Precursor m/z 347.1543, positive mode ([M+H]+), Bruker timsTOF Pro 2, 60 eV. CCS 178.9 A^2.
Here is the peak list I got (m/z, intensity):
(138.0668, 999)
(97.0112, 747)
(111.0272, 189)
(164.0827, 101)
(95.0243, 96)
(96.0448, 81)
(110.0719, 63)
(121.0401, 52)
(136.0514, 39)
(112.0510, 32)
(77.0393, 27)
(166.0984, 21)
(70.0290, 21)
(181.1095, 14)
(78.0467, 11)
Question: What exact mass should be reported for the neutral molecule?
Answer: 346.1463
Question: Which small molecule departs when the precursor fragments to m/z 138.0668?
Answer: C11H15NOS
Question: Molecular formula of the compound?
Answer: C17H22N4O2S
Question: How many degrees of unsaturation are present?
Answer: 9
Question: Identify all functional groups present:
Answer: amide; aniline nitrogen; piperazine; thiophene; pyrimidine
Question: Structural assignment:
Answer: CCOc1ccnc(N2CCN(C(=O)CCc3ccsc3)CC2)n1
Question: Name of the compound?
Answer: 1-[4-(4-ethoxypyrimidin-2-yl)piperazin-1-yl]-3-(thiophen-3-yl)propan-1-one
